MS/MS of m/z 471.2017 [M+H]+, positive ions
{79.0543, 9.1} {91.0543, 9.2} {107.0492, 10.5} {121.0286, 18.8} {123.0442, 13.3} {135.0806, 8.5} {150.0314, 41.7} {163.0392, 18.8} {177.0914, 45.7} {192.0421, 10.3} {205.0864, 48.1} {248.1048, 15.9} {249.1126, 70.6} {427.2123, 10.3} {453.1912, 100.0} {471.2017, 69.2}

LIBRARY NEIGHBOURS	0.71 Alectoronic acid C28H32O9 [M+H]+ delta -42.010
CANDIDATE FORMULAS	C26H30O8 (+0.8 ppm), C21H35N4O2PS2 (+1.1 ppm), C12H34Cl2FN10O2P (-4.4 ppm); 126 CHNOPSFCl formulas within 5 ppm
FORMULA	C26H30O8
NEUTRAL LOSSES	H2O (water) to 453.1912
DIAGNOSTIC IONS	91.0543 = benzyl/tropylium
CLASS	Phenylpropanoids and polyketides > Isocoumarins and derivatives
SMILES	c1(CCCCC)cc2cc(O)cc(Oc3c(O)cc(O)c(C(=O)O)c3CCCCC)c2c(=O)o1
INSTRUMENT	Orbitrap ID-X
COLLISION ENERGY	NCE 20/30/60 merged
